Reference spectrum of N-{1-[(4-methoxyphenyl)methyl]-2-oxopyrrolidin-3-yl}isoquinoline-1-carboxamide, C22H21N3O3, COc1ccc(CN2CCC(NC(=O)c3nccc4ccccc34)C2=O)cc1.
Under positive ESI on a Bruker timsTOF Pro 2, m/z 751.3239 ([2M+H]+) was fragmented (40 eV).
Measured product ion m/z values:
INTENSE at m/z 376.167 [C22H22N3O3+].
MODERATE at m/z 121.065 [C8H9O+].
FAINT at m/z 240.112 [C14H14N3O+], 268.110 [C15H14N3O2+], 358.156 [C22H20N3O2+].
